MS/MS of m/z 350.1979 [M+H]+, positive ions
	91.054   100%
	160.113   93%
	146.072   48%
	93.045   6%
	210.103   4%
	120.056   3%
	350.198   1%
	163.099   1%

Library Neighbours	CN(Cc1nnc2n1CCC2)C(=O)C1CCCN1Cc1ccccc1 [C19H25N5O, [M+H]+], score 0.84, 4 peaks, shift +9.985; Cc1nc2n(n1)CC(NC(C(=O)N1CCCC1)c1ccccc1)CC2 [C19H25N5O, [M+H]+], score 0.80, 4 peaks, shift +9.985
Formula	C20H23N5O
Fragments	160.113 C11H14N+; 146.072 C8H8N3+; 91.054 C7H7+
Diagnostic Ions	91.054 = benzyl/tropylium
Smiles	CC(NC(=O)C1CCCN1Cc1ccccc1)c1nnc2ccccn12
Instrument	Bruker timsTOF Pro 2
Collision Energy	40 eV
Ccs	177.7
